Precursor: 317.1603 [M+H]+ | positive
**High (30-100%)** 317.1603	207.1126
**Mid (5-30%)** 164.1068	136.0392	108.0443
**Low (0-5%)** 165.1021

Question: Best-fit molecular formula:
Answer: C16H20N4O3
Question: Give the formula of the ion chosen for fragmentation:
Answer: C16H21N4O3+
Question: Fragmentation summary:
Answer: 207.1126 C11H15N2O2+, 165.1021 C9H13N2O+, 136.0392 C7H6NO2+, 108.0443 C6H6NO+
Question: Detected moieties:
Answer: amide; pyridine
Question: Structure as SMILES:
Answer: CC(C)C(NC(=O)c1cccc(=O)n1C)c1nc(C2CC2)no1
Question: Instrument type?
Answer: Orbitrap ID-X
Question: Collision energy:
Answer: NCE 20%
